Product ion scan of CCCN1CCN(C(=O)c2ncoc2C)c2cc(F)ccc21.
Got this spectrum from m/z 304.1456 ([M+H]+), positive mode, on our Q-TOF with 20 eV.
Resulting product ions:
large (>30%): [194.122 304.146]
medium (5-30%): [110.024 165.083 193.114]
small (<5%): [246.104 261.092]
Ion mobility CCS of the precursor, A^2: 167.4
